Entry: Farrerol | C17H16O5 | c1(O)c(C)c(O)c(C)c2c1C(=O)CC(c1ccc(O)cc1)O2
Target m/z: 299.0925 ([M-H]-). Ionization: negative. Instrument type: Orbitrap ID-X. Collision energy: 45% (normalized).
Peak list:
m/z  INTENSITY
79.0183  225
91.0547  78
93.0339  119
111.0445  154
119.0495  1000
135.0444  585
145.0289  28
151.0392  83
165.0548  28
179.0340  778
193.0496  122
197.0448  29
205.0496  87
257.0813  23
299.0915  97
